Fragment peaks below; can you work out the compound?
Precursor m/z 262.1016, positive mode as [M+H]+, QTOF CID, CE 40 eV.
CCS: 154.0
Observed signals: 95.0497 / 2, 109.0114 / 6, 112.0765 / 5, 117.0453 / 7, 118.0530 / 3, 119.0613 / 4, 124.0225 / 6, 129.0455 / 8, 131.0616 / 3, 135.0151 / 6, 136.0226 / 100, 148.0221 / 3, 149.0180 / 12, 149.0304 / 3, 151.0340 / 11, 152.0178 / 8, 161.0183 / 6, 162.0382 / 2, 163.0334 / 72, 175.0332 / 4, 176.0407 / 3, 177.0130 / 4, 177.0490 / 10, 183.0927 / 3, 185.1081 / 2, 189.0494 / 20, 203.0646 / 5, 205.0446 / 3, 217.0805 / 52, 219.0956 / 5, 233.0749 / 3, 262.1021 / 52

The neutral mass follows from [M+H]+ as 262.1016 - 1.0073 = 261.0943 Da.
Accurate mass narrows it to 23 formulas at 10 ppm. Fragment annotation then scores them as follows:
C10H16FN3O2S -1.5 ppm, 57%
C13H15N3OS +2.8 ppm, 100%
C10H13F2N3O3 +7.0 ppm, 84%
The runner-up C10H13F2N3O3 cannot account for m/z 135.0151, which C13H15N3OS explains as C7H5NS+.
Given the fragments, C13H15N3OS is the most plausible formula (+2.8 ppm; RDBE 8).
The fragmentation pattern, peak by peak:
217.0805 C12H13N2S+, loss of formamide (or NH3 + CO) (CH3NO)
189.0494 C10H9N2S+, loss of C3H7NO
177.0490 C9H9N2S+, loss of C4H7NO
163.0334 C8H7N2S+, loss of C5H9NO
161.0183 C8H5N2S+, loss of C5H11NO
151.0340 C7H7N2S+, loss of C6H9NO
149.0180 C7H5N2S+, loss of C6H11NO
136.0226 C7H6NS+, loss of C6H10N2O
135.0151 C7H5NS+, loss of C6H11N2O
Fragment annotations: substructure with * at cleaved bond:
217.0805 *C1CCCN(c2snc3ccccc23)C1
151.0340 *N(*)c1snc2ccccc12
149.0180 *N(*)c1snc2ccccc12
136.0226 *c1snc2ccccc12
The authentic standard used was 1-(2,1-benzothiazol-3-yl)piperidine-3-carboxamide, C13H15N3OS, SMILES NC(=O)C1CCCN(c2snc3ccccc23)C1.
